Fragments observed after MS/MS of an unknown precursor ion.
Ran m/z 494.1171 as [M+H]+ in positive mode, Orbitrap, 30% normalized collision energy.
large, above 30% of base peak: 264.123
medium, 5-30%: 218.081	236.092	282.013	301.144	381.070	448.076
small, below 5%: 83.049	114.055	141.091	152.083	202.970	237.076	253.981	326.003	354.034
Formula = C23H28BrNO6
Smiles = CCOC(=O)C1=C(N)OC2=C(C(=O)CC(C)(C)C2)C1c1cc(Br)c(OC)c(OCC)c1
